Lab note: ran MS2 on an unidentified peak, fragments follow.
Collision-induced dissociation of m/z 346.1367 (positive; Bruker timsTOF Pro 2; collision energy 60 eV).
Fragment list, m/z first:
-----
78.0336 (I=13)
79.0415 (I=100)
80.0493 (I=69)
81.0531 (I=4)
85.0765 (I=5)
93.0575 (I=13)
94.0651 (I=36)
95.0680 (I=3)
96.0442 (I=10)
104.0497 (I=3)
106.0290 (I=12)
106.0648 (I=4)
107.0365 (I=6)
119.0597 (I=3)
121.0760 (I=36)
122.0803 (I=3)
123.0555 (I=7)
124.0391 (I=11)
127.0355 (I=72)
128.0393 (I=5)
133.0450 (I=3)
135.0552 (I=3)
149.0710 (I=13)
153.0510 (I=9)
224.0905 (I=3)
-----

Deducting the [M+H]+ adduct from the precursor gives 346.1367 - 1.0073 = 345.1294 Da.
Taking C18H17F2N3O2 from the 66 candidates at 10 ppm (+1.6 ppm error, RDBE 11).
With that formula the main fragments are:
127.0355 C7H5F2+, loss of C11H13N3O2
121.0760 C7H9N2+, loss of C11H9F2NO2
94.0651 C6H8N+, loss of C12H10F2N2O2
80.0493 C5H6N+, loss of C13H12F2N2O2
79.0415 C5H5N+, loss of C13H13F2N2O2
It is 2-(2,4-difluorophenyl)-1-[4-(pyridine-4-carbonyl)piperazin-1-yl]ethan-1-one, C18H17F2N3O2; SMILES string O=C(Cc1ccc(F)cc1F)N1CCN(C(=O)c2ccncc2)CC1.
